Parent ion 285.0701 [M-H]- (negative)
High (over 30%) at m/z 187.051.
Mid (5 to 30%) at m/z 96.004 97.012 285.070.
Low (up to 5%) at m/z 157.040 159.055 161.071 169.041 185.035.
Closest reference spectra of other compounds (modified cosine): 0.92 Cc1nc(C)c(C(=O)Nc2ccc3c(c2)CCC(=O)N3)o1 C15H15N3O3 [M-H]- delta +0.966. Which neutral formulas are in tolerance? C15H14N2O2S (-0.8 ppm), C15H11F5 (-2.5 ppm), C10H17F3N2S2 (-4.0 ppm), C12H12F6O (-6.5 ppm), C8H19N2O5PS (+7.5 ppm); 44 CHNOPSFCl formulas within 10 ppm. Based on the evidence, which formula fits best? C15H14N2O2S. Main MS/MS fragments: 187.051 C10H7N2O2-, 97.012 C5H5S-, 96.004 C5H4S-. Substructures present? amide, lactam, benzene ring, thiophene. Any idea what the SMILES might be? O=C(Cc1cccs1)Nc1ccc2c(c1)CCC(=O)N2. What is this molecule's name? N-(2-oxo-1,2,3,4-tetrahydroquinolin-6-yl)-2-(thiophen-2-yl)acetamide. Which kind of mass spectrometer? Bruker timsTOF Pro 2. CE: 20/40/60 eV combined. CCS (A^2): 172.0.
